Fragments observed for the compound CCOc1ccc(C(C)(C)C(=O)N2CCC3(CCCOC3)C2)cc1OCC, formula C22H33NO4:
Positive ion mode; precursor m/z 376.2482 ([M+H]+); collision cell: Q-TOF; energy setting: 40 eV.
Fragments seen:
STRONG, above 30% of base peak at m/z 179.107 [C11H15O2+]	207.138 [C13H19O2+].
MEDIUM, 5-30% at m/z 123.045 [C7H7O2+]	133.065 [C9H9O+]	151.076 [C9H11O2+]	182.154 [C11H20NO+].
WEAK, below 5% at m/z 105.071 [C8H9+]	123.081 [C8H11O+]	210.149 [C12H20NO2+].
